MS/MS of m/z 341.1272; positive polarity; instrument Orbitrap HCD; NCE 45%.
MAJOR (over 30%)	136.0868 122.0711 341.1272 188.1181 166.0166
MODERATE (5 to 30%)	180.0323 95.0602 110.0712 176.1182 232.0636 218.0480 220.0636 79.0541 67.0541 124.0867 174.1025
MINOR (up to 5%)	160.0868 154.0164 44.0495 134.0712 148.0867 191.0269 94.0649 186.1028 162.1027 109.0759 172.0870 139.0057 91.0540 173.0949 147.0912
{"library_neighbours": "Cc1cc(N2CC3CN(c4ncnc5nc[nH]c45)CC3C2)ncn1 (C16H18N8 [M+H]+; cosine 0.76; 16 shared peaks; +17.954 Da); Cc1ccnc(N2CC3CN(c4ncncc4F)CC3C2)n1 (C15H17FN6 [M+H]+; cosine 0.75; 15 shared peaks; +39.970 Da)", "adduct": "[M+H]+", "formula": "C17H17ClN6", "fragments": "188.1181 C11H14N3+, 136.0868 C7H10N3+, 122.0711 C6H8N3+", "groups": "nitrile; pyridine; pyrrolidine; pyrimidine; aryl chloride", "smiles": "c1nc(N2CC3CN(c4nccc(C)n4)CC3C2)c(Cl)cc1C#N"}
